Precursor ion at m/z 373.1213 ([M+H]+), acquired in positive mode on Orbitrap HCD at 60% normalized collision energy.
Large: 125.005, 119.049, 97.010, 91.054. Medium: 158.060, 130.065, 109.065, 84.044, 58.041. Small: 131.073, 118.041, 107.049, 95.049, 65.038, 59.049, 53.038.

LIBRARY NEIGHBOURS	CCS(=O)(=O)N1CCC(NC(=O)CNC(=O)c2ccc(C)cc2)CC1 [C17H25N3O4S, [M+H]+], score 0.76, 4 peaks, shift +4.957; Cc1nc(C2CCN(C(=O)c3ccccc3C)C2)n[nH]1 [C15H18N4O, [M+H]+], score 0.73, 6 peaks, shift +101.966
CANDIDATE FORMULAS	C19H20N2O4S (-1.0 ppm), C12H22F6N2S2 (+3.1 ppm), C11H19ClF2N6O4 (+4.3 ppm); 67 CHNOPSFCl formulas within 5 ppm
FORMULA	C19H20N2O4S
FRAGMENTS	158.060 C10H8NO+, 131.073 C9H9N+, 130.065 C9H8N+, 125.005 C6H5OS+, 97.010 C5H5S+, 91.054 C7H7+, 59.049 C3H7O+, 58.041 C3H6O+
SMILES	COCCNc1oc(-c2ccccc2C)nc1S(=O)(=O)c1ccccc1
